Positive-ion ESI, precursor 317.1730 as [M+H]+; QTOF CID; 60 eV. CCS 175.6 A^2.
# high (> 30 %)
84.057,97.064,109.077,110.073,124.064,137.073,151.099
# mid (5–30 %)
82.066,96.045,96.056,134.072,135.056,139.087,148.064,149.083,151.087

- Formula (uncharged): C15H20N6O2
- Structural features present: amide, methoxy, tertiary amine, pyridine
- SMILES: COc1ccc(N(C)C(=O)C2Cn3c(C)nnc3CN2C)cn1
- What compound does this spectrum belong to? N-(6-methoxypyridin-3-yl)-N,3,7-trimethyl-5H,6H,7H,8H-[1,2,4]triazolo[4,3-a]pyrazine-6-carboxamide
